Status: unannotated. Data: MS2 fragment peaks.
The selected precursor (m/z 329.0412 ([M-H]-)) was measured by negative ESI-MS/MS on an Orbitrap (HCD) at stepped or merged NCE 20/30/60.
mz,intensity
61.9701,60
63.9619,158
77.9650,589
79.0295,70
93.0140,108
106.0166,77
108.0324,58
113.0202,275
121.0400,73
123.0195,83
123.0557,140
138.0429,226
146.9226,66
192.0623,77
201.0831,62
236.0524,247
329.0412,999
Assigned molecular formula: C13H12F2N2O4S
Best-matching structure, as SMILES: O=S1(=O)N=C(C)C(C(=O)OCc2cc(F)ccc2F)=CN1C
Give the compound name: 2,5-DIFLUOROBENZYL 2,5-DIMETHYL-2H-1,2,6-THIADIAZINE-4-CARBOXYLATE 1,1-DIOXIDE
